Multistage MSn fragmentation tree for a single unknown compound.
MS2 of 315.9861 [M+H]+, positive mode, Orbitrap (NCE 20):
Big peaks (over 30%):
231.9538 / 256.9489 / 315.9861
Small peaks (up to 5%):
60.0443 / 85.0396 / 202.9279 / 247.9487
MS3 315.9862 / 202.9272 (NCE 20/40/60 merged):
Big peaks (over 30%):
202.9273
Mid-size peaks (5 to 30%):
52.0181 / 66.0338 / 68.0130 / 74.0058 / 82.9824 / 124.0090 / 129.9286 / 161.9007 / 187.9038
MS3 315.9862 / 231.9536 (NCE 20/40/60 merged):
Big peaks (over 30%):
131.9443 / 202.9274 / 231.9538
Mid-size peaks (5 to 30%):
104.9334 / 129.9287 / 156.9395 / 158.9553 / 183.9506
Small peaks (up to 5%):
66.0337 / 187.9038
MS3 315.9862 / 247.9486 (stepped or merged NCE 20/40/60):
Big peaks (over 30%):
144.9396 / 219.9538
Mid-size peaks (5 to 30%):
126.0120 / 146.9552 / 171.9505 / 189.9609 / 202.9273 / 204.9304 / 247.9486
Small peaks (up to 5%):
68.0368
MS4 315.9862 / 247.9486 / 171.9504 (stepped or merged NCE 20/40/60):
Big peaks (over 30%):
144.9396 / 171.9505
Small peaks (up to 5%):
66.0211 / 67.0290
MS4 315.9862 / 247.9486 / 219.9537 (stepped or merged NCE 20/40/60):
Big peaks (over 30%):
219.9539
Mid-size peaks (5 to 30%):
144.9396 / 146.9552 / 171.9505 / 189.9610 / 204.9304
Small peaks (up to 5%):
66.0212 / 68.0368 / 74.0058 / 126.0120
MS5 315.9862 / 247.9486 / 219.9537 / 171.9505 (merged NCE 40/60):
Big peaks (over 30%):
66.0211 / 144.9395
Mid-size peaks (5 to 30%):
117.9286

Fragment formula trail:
C9H11BrN5OS+, minus C4H7N3O gives C5H4BrN2S+
C9H11BrN5OS+, minus C3H4N2O gives C6H7BrN3S+
1. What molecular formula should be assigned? C9H10BrN5OS
2. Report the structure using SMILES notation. CSc1ncc(Br)c(NCc2nnc(C)o2)n1
